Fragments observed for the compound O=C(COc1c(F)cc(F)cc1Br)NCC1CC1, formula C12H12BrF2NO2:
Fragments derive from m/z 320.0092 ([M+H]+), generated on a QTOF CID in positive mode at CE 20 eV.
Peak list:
84.045 80
84.081 40
98.061 158
113.084 999
151.043 32
171.049 463
202.951 119
220.941 777
229.962 132
241.092 127
249.968 331
265.963 442
277.963 420
292.014 100
320.010 821
